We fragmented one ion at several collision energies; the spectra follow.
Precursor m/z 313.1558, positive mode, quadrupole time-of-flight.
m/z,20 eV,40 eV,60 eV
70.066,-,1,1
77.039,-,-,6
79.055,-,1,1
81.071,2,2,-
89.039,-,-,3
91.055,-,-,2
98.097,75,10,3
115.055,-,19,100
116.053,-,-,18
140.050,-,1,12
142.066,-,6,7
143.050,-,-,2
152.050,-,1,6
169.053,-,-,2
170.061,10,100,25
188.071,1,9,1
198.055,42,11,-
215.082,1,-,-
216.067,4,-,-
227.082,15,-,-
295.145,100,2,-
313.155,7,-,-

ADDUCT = [M+H]+
FORMULA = C18H20N2O3
SMILES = CC1(CO)CCCN1C(=O)c1ccc(Oc2ccccc2)cn1
